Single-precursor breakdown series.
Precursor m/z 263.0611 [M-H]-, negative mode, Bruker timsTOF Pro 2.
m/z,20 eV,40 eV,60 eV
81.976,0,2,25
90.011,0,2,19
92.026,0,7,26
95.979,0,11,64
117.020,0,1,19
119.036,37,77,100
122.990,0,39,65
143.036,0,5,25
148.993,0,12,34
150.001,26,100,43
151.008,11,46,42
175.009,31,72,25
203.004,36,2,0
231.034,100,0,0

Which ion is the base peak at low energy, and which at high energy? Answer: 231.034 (C10H7N4OS-) and 119.036 (C5H3N4-), respectively.
Based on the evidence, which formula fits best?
C11H12N4O2S
Structure, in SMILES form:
n1cnc2nc(SC(C(=O)OC)C3CC3)[nH]c2c1
